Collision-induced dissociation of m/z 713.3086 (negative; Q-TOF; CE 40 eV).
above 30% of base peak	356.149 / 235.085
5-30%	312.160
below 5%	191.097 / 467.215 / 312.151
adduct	[2M-H]-
formula	C20H23NO5
fragments	356.149 C20H22NO5-; 312.160 C19H22NO3-; 191.097 C11H13NO2-
smiles	Cc1ccc(OCc2ccc(C(=O)N3CCCC(C(=O)O)C3)o2)c(C)c1
